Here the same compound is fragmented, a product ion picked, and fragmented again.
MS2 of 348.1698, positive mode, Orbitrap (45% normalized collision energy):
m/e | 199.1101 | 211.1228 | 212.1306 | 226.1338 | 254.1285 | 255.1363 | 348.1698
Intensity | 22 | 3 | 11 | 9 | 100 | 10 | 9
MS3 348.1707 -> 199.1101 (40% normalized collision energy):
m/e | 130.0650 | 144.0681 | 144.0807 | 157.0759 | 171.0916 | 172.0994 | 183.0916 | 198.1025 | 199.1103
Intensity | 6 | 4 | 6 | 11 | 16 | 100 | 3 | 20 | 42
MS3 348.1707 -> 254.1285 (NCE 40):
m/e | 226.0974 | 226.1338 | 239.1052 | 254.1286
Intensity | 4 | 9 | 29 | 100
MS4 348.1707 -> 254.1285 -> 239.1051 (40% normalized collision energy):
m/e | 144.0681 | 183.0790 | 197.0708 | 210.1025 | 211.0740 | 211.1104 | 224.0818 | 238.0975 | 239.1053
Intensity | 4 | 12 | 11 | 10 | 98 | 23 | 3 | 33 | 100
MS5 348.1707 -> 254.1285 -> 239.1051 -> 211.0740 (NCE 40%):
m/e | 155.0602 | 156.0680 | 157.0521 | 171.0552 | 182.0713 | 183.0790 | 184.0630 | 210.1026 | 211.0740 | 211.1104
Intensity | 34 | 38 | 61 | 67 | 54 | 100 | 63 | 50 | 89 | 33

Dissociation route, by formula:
C21H22N3O2+ -(C9H9O2)-> C12H13N3+
C21H22N3O2+ -(C6H6O)-> C15H16N3O+ -(CH3)-> C14H13N3O+ -(C2H4)-> C12H9N3O+
What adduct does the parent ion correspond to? [M+H]+. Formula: C21H21N3O2. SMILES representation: CC(Oc1ccccc1)C(=O)Nc1cccc(-c2cnc3n2CCC3)c1.
